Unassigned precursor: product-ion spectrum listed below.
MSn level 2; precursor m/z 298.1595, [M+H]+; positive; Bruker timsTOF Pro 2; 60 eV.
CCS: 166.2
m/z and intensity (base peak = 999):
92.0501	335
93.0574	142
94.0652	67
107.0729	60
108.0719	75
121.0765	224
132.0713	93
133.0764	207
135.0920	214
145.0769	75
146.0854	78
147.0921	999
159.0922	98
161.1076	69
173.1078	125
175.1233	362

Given [M+H]+, one obtains M = 298.1595 - 1.0073 = 297.1522 Da.
Formula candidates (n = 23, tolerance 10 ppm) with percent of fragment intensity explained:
C12H17F2N7 +2.9 ppm, 92%
C14H23N3O2S +3.8 ppm, 98%
C9H21F2N7S -8.4 ppm, 34%
C11H19N7O3 -9.1 ppm, 92%
m/z 132.0713 cannot arise from C12H17F2N7, but from C14H23N3O2S it is readily C5H12N2S+.
On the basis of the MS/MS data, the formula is C14H23N3O2S (+3.8 ppm; 5 rings and double bonds).
How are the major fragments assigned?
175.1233 C11H15N2+, loss of C3H9NO2S
147.0921 C9H11N2+, loss of C5H13NO2S
135.0920 C8H11N2+, loss of C6H13NO2S
121.0765 C7H9N2+, loss of C7H15NO2S
92.0501 C6H6N+, loss of C8H18N2O2S
Structural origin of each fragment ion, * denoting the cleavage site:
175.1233 *C1CCCN(c2cc(C)ccn2)C1
92.0501 *c1cc(C)ccn1
Final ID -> c1(N2CCCC(CN(C)S(C)(=O)=O)C2)cc(C)ccn1 | C14H23N3O2S
